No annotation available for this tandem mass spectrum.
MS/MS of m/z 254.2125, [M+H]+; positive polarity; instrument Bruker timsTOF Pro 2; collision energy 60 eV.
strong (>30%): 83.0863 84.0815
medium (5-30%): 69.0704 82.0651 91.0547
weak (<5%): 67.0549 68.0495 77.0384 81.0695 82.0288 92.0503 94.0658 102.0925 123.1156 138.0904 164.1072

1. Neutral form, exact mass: 253.2042
2. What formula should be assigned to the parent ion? C15H28NO2+
3. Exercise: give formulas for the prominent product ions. 91.0547 C7H7+; 84.0815 C5H10N+; 83.0863 C6H11+; 82.0651 C5H8N+; 77.0384 C6H5+; 69.0704 C5H9+
4. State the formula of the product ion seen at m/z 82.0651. C5H8N+
5. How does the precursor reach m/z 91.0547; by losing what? C8H21NO2
6. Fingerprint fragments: 84.0815 = tetrahydropyridinium (piperidine type)
7. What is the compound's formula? C15H27NO2
8. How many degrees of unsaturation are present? 3
9. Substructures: amide; alcohol; piperidine
10. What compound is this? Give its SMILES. CC1CC(C(=O)N2CCCC(O)C2)CC(C)(C)C1
